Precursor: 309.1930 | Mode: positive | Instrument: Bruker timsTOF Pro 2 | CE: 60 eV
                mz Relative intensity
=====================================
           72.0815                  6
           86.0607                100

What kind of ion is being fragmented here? [M+H]+. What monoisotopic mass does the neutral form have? 308.1848. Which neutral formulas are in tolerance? C15H24N4O3 (+2.9 ppm), C15H32O2S2 (+4.4 ppm), C14H28O7 (+7.2 ppm), C10H22F2N8O (-8.9 ppm); 14 CHNOPSFCl formulas within 10 ppm. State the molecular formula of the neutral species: C15H24N4O3. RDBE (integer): 6. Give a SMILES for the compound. CC(C)C(NC(=O)CC1COCCN1)c1nc(C2CC2)no1.
